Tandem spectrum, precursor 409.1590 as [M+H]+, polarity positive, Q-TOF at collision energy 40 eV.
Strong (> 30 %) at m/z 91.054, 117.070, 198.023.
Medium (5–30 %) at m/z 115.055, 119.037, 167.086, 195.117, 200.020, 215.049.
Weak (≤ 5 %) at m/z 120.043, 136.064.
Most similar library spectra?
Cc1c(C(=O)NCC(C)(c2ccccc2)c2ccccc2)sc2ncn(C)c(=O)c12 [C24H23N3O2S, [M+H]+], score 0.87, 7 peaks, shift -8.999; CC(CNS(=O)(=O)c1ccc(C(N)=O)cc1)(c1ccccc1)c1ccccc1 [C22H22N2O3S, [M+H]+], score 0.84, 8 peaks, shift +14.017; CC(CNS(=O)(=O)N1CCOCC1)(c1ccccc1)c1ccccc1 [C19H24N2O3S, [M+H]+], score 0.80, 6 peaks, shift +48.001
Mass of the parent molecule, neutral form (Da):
408.1508
Formula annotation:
C23H24N2O3S
Fragmentation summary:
198.023 C8H8NO3S+, 195.117 C15H15+, 167.086 C13H11+, 117.070 C9H9+, 91.054 C7H7+
Ring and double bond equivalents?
13
Which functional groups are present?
amide; aniline nitrogen; sulfonamide; benzene ring
Connectivity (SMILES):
CC(NC(=O)c1ccc(NS(C)(=O)=O)cc1)C(c1ccccc1)c1ccccc1
